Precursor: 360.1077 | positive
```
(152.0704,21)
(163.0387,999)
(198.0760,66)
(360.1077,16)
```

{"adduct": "[M+H]+", "neutral_mass": "359.1005", "formula": "C18H17NO7", "precursor_ion": "C18H18NO7+", "fragments": "198.0760 C9H12NO4+, 163.0387 C9H7O3+", "class": "Amino acids, peptides, and analogues", "groups": "carboxylic acid; amide; phenol; benzene ring", "smiles": "O=C(C=Cc1ccc(O)c(O)c1)NC(Cc1ccc(O)c(O)c1)C(=O)O", "name": "trans-Clovamide", "reported_from": "Trifolium pratense, Theobroma cacao", "instrument": "Orbitrap ID-X", "collision_energy": "NCE 15"}
